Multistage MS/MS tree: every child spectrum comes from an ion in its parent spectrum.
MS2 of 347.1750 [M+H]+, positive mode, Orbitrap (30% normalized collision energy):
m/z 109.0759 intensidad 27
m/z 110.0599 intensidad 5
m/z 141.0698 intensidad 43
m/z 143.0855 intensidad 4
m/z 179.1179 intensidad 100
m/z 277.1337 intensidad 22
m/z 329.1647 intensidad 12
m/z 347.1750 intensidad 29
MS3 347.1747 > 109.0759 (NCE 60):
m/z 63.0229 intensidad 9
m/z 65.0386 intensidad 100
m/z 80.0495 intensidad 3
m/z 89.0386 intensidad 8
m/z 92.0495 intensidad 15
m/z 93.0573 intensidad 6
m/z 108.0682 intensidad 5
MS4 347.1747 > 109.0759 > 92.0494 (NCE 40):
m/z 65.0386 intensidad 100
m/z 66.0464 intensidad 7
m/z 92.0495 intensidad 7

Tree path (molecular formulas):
C22H23N2O2+ -(C16H14O2)-> C6H9N2+ -(H3N)-> C6H6N+
1. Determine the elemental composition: C22H22N2O2
2. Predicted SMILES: CC(C)C(=O)Nc1cccc(NC(=O)Cc2cccc3ccccc23)c1
